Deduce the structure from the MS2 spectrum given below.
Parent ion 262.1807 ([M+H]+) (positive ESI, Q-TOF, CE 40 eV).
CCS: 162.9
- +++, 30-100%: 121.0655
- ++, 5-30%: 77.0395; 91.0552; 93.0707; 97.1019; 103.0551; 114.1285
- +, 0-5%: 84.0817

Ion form [M+H]+; neutral M computed as 262.1807 - 1.0073 = 261.1734.
Only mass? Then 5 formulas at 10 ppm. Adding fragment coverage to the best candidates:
C9H23N7S -0.5 ppm, 18%
C16H23NO2 +2.1 ppm, 100%
C13H24FNO3 -2.3 ppm, 9%
C11H24ClN5 +5.4 ppm, 69%
C9H20FN7O +8.0 ppm, 18%
Chosen: C16H23NO2. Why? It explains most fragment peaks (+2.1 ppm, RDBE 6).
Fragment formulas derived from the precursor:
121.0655 C8H9O+, loss of C8H15NO
114.1285 C7H16N+, loss of C9H8O2
103.0551 C8H7+, loss of C8H17NO2
97.1019 C7H13+, loss of C9H11NO2
93.0707 C7H9+, loss of C9H15NO2
91.0552 C7H7+, loss of C9H17NO2; benzyl/tropylium
77.0395 C6H5+, loss of C10H19NO2; phenyl
Possible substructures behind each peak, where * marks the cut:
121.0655 *C(C)c1cccc(O)c1
114.1285 *N1CCCC(C)C1C
103.0551 *c1cccc(C(*)C)c1
97.1019 *CCCC(C)C(*)C
What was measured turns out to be CC(C(=O)N1CCCC(C)C1C)c1cccc(O)c1, i.e. C16H23NO2.
